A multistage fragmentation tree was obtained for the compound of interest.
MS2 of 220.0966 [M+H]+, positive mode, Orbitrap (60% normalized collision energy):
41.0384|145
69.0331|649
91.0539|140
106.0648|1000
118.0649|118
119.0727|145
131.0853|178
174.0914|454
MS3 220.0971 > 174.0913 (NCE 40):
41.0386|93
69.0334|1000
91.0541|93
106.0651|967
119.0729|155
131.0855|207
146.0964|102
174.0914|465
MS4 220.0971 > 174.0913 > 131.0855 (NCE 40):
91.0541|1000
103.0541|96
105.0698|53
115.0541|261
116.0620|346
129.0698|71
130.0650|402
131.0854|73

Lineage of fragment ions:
C12H14NO3+ -(CH2O2)-> C11H12NO+ -(CHNO)-> C10H11+
Write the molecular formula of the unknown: C12H13NO3
Proposed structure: O=C(O)Cc1ccc(N2CCCC2=O)cc1
